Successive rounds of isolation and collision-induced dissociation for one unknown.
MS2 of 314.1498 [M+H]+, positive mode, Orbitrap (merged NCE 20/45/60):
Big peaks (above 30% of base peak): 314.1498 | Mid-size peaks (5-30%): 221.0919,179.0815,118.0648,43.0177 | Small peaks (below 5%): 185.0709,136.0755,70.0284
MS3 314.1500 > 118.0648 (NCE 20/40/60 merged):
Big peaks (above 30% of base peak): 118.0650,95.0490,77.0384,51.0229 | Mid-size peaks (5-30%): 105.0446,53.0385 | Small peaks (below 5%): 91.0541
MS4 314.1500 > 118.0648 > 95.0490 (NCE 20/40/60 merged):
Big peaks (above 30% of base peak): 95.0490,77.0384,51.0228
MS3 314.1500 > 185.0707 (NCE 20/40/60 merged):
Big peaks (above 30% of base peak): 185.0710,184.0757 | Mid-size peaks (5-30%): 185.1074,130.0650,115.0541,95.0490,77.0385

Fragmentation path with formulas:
C17H20N3O3+ -(C6H11NO2)-> C11H9N2O+
1. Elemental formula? C17H19N3O3
2. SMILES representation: CC(=O)c1c(N2CCOCC2)nc(=O)n(-c2ccccc2)c1C
3. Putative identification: 5-acetyl-6-methyl-4-(4-morpholinyl)-1-phenyl-2(1H)-pyrimidinone
